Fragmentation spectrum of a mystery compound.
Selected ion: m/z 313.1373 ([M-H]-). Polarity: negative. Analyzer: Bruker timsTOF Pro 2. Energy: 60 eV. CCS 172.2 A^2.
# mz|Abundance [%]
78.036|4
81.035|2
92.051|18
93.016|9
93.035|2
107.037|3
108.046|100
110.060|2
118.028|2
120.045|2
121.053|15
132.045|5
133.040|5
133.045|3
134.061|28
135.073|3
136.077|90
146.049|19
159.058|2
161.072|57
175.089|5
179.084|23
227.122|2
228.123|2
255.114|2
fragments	161.072 C9H9N2O-; 146.049 C8H6N2O-; 136.077 C8H10NO-; 134.061 C8H8NO-; 108.046 C6H6NO-
formula	C15H20F2N2O3
rdbe	6
smiles	CCc1nc(O)c(C(=O)N2CCC(O)(C(F)F)CC2)cc1C
name	3-[4-(difluoromethyl)-4-hydroxypiperidine-1-carbonyl]-6-ethyl-5-methylpyridin-2-ol
